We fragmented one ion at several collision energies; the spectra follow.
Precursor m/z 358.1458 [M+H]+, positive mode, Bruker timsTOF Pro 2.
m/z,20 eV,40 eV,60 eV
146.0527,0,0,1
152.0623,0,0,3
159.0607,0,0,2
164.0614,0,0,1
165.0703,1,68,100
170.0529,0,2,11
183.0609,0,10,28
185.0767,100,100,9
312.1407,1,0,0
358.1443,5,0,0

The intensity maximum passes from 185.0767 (C13H10F+) at low energy to 165.0703 (C13H9+) at high energy.
Fragments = 185.0767 C13H10F+, 183.0609 C13H8F+, 165.0703 C13H9+
Formula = C20H20FNO4
Smiles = CC1CC(C(=O)NC(c2ccccc2)c2cccc(F)c2)OC1C(=O)O
